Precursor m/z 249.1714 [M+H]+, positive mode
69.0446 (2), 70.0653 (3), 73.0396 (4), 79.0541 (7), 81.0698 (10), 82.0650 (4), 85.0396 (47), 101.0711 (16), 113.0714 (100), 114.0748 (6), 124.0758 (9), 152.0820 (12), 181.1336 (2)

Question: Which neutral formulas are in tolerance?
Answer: C13H20N4O (+1.7 ppm), C13H28S2 (+3.5 ppm), C12H25ClN2O (-5.7 ppm), C12H24O5 (+7.1 ppm); 6 CHNOPSFCl formulas within 10 ppm
Question: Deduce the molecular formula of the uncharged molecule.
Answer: C13H20N4O
Question: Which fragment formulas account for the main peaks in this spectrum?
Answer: 152.0820 C7H10N3O+; 113.0714 C5H9N2O+; 101.0711 C4H9N2O+; 85.0396 C3H5N2O+; 81.0698 C6H9+
Question: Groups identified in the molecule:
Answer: urea; imidazole
Question: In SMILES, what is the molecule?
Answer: O=C(NCCCn1ccnc1)N1CCC12CCC2
Question: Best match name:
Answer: N-[3-(1H-imidazol-1-yl)propyl]-1-azaspiro[3.3]heptane-1-carboxamide
Question: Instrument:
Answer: Bruker timsTOF Pro 2
Question: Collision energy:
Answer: 40 eV
Question: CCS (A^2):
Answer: 163.0
